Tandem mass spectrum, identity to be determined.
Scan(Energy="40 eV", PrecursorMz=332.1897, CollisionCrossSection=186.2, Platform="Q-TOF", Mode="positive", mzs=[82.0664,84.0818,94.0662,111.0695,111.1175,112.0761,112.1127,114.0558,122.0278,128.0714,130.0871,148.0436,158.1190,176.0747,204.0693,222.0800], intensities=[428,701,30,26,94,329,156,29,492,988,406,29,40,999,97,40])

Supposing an [M+H]+ ion, M works out to 332.1897 - 1.0073 = 331.1824 Da.
24 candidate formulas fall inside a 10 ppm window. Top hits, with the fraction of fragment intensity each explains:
C15H27FN3O2P -0.2 ppm, 67%
C14H23F2N5O2 +1.3 ppm, 88%
C16H29NO4S +2.1 ppm, 91%
C17H22FN5O +4.8 ppm, 61%
C9H26FN7O3S +6.8 ppm, 60%
Result: C16H29NO4S explains the most MS/MS signal at +2.1 ppm, RDBE 3.
Fragment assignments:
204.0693 C8H14NO3S+, loss of C8H16O
176.0747 C7H14NO2S+, loss of C9H16O2
130.0871 C6H12NO2+, loss of C10H18O2S
128.0714 C6H10NO2+, loss of C10H20O2S
122.0278 C3H8NO2S+, loss of C13H22O2
112.1127 C7H14N+, loss of C9H16O4S
112.0761 C6H10NO+, loss of C10H20O3S
84.0818 C5H10N+, loss of C11H20O4S; tetrahydropyridinium (piperidine type)
82.0664 C5H8N+, loss of C11H22O4S
For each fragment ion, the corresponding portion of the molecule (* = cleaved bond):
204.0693 *C(=O)C1CCN(S(=O)(=O)CC)CC1
176.0747 *C1CCN(S(=O)(=O)CC)CC1
130.0871 *OC(=O)C1CCN(*)CC1
128.0714 *OC(=O)C1CCN(*)CC1
Correct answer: CCC1CCCCC1OC(=O)C1CCN(S(=O)(=O)CC)CC1 with formula C16H29NO4S
